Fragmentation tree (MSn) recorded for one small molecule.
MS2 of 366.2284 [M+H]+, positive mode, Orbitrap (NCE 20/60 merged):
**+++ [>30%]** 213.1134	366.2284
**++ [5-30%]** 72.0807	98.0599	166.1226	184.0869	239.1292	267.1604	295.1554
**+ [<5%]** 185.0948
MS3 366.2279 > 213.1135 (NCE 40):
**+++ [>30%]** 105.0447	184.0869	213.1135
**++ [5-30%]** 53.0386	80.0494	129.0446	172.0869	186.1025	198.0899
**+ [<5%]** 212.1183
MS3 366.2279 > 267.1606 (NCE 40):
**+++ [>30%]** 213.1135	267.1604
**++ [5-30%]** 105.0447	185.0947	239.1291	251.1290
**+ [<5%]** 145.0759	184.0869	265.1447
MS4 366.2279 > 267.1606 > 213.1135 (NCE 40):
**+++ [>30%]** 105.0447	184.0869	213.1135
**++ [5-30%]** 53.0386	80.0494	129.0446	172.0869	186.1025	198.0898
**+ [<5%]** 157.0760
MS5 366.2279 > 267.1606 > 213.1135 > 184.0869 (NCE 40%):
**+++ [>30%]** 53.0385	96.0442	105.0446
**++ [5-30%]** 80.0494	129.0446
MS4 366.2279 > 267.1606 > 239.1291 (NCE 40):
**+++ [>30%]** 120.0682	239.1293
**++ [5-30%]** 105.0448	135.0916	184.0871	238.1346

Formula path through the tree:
C21H28N5O+ -(C9H15NO)-> C12H13N4+
C21H28N5O+ -(C5H9NO)-> C16H19N4+ -(C4H6)-> C12H13N4+ -(CH3N)-> C11H10N3+
C21H28N5O+ -(C5H9NO)-> C16H19N4+ -(C2H4)-> C14H15N4+
FORMULA: C21H27N5O
SMILES: CCc1cc(N2CCC(C(=O)N3CCCC3)CC2)nc(-c2ccccn2)n1
